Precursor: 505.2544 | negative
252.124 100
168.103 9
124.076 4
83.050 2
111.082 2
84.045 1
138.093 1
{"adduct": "[2M-H]-", "formula": "C13H19NO4", "smiles": "O=C(O)C1CC1C(=O)N(CC1CCOC1)C1CC1", "instrument": "Bruker timsTOF Pro 2", "collision_energy": "stepped 20/40/60 eV", "ccs": "218.3"}
